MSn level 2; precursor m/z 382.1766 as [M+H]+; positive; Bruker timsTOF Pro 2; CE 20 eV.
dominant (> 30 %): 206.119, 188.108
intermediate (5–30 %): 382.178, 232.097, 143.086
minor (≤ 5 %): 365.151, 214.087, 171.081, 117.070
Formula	C21H23N3O4
Groups	carboxylic acid; amide; urea; benzene ring; piperidine
Name	2-(1-{[(4-carbamoylphenyl)methyl]carbamoyl}piperidin-4-yl)benzoic acid
Smiles	NC(=O)c1ccc(CNC(=O)N2CCC(c3ccccc3C(=O)O)CC2)cc1
